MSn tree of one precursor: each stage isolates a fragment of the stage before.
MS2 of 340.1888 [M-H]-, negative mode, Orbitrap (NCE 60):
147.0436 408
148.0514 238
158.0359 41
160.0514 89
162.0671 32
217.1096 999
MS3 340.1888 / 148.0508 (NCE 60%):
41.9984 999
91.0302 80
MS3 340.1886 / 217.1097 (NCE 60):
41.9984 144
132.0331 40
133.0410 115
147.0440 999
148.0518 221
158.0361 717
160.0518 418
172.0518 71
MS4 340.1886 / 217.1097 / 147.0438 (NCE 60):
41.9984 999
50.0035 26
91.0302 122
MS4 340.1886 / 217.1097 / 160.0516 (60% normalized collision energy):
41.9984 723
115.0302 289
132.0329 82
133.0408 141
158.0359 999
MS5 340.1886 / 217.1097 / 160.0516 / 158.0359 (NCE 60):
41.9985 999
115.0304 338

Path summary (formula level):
C17H22N7O-, minus C10H16N4 gives C7H6N3O-
C17H22N7O-, minus C6H9N3 gives C11H13N4O-, minus C4H8N gives C7H5N3O-
C17H22N7O-, minus C6H9N3 gives C11H13N4O-, minus C3H7N gives C8H6N3O-, minus H2 gives C8H4N3O-
FORMULA	C17H23N7O
SMILES	CC(C)c1n[nH]c(CN2CCN(c3cccc4[nH]c(=O)[nH]c34)CC2)n1
